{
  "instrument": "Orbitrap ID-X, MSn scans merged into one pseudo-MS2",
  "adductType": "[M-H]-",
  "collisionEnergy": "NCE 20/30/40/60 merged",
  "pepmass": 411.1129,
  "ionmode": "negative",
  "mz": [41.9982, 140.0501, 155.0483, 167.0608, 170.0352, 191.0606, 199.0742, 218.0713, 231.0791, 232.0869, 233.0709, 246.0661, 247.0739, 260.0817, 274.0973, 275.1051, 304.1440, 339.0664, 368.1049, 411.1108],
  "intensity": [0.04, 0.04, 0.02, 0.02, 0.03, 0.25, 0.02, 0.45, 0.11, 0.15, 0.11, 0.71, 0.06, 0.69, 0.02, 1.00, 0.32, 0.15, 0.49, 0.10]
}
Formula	C20H20N4O4S
Groups	amide; sulfone; aniline nitrogen; benzene ring; imidazole
Smiles	CCn1c(=O)n(CC)c2cc(NC3=C(C(N)=O)S(=O)(=O)c4ccccc43)ccc21
Name	3-[(1,3-DIETHYL-2-OXO-2,3-DIHYDRO-1H-1,3-BENZIMIDAZOL-5-YL)AMINO]-1,1-DIOXO-1H-1-BENZOTHIOPHENE-2-CARBOXAMIDE
